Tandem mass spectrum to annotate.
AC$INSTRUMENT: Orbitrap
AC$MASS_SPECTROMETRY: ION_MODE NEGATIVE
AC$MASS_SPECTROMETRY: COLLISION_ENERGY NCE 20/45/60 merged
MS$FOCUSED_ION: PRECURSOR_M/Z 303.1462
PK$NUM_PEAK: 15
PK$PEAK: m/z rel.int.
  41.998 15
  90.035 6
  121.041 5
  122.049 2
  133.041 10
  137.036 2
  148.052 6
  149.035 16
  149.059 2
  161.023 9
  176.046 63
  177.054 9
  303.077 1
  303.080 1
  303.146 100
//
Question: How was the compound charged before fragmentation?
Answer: [M-H]-
Question: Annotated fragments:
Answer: 177.054 C8H7N3O2-; 176.046 C8H6N3O2-; 149.035 C7H5N2O2-; 133.041 C7H5N2O-; 41.998 CNO-
Question: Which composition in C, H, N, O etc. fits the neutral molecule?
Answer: C15H20N4O3
Question: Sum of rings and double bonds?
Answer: 8
Question: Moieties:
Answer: amide, piperidine, pyrimidine
Question: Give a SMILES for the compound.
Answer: CC1CCN(C(=O)C(=O)N2CCc3c(nc[nH]c3=O)C2)CC1
